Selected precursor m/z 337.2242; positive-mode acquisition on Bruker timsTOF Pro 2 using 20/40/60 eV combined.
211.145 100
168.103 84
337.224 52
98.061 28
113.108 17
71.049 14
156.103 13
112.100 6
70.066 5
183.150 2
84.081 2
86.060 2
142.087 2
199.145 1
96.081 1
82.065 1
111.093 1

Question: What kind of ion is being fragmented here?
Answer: [M+H]+
Question: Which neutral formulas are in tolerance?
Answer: C17H28N4O3 (+2.3 ppm), C15H30F2N4S (+3.0 ppm), C16H33ClN2O3 (-3.1 ppm), C17H36O2S2 (+3.7 ppm), C15H27F3N4O (+9.6 ppm); 18 CHNOPSFCl formulas within 10 ppm
Question: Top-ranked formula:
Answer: C17H28N4O3
Question: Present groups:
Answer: amide, tertiary amine
Question: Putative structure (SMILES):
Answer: CC(C)(C)c1nc(CN2CCCN(C(=O)C3CCCO3)CC2)no1
Question: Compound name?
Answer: 1-[(5-tert-butyl-1,2,4-oxadiazol-3-yl)methyl]-4-[(2R)-oxolane-2-carbonyl]-1,4-diazepane
